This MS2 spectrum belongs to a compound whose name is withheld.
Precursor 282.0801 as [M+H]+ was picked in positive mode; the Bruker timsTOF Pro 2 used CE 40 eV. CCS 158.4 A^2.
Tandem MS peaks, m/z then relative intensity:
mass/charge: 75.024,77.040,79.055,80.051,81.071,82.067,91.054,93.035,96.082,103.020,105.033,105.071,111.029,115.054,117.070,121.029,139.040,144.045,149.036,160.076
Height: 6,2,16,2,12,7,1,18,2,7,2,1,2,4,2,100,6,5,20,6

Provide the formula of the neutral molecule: C13H15NO4S. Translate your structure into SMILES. C=CCN(CC=C)S(=O)(=O)c1ccc(C(=O)O)cc1.
